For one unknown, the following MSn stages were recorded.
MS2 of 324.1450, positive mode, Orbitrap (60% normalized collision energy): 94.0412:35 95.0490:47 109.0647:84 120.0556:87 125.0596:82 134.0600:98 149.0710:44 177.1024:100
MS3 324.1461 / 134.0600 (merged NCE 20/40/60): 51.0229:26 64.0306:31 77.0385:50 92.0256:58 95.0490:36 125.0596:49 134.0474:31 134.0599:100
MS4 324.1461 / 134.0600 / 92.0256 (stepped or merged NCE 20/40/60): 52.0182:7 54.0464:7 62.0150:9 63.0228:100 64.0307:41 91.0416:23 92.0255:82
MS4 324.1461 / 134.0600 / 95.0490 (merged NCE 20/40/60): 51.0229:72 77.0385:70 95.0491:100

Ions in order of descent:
C17H18N5O2+, minus C9H10N4O gives C8H8NO+, minus C2H4N gives C6H4O+
C17H18N5O2+, minus C9H10N4O gives C8H8NO+, minus C2HN gives C6H7O+
ADDUCT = [M+H]+
FORMULA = C17H17N5O2
SMILES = COc1cccc(C=NNC(=O)C(C)n2nnc3ccccc32)c1
